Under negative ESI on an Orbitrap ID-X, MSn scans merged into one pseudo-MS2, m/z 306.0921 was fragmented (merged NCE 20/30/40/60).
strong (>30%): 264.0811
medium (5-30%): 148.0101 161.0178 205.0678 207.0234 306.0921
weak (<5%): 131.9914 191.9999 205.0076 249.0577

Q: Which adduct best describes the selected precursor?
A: [M-H]-
Q: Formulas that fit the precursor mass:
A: C14H17N3O3S (+1.0 ppm), C10H21F3NO2PS (+3.6 ppm), C11H15F2N3O5 (+4.6 ppm); 25 CHNOPSFCl formulas within 5 ppm
Q: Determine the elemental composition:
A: C14H17N3O3S
Q: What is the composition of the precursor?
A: C14H16N3O3S-
Q: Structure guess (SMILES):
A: COC(=O)c1cnc(NCCCNC(C)=O)c2ccsc12
